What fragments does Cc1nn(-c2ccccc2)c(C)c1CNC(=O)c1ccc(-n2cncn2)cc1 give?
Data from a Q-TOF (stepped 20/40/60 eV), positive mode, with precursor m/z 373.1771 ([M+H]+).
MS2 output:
118.066 (6, C8H8N+), 128.050 (4), 143.072 (11), 144.081 (14), 172.051 (9, C9H6N3O+), 173.108 (11, C11H13N2+), 185.108 (100, C12H13N2+), 373.178 (70, C21H21N6O+)
